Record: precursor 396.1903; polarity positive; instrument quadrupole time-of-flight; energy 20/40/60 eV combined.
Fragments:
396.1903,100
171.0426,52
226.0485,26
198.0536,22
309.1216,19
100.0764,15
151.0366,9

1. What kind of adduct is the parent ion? [M+H]+
2. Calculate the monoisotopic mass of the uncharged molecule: 395.1821
3. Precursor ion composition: C20H25F3N3O2+
4. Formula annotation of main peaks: 309.1216 C16H16F3N2O+, 226.0485 C11H7F3NO+, 198.0536 C10H7F3N+
5. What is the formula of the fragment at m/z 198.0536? C10H7F3N+
6. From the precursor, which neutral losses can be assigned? C4H9NO (morpholine) to 309.1216
7. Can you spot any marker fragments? 100.0764 = methylene-morpholinium
8. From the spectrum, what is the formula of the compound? C20H24F3N3O2
9. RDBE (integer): 9
10. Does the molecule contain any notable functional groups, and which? tertiary amine, benzene ring, morpholine, pyrrolidine, trifluoromethyl
11. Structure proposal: FC(F)(F)c1ccc(-c2nc(CN3CCC(CN4CCOCC4)C3)co2)cc1
